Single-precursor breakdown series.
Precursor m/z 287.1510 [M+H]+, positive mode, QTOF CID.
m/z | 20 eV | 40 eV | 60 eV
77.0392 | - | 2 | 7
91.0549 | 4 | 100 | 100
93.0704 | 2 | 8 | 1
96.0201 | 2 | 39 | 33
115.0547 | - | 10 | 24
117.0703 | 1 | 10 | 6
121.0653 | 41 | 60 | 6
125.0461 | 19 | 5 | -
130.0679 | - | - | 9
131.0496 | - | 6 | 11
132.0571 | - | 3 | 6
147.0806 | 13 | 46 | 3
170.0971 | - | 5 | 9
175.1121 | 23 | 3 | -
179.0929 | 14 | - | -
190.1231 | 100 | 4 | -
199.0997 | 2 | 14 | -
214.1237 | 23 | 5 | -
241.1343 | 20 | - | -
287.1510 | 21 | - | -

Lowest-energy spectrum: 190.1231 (C12H16NO+) on top. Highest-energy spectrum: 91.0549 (C7H7+) on top.
{"fragments": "199.0997 C11H11N4+; 190.1231 C12H16NO+; 179.0929 C8H11N4O+; 175.1121 C12H15O+; 147.0806 C10H11O+; 131.0496 C9H7O+; 125.0461 C4H5N4O+; 121.0653 C8H9O+", "formula": "C15H18N4O2", "smiles": "COc1ccccc1CC1CCCN1C(=O)c1c[nH]nn1"}
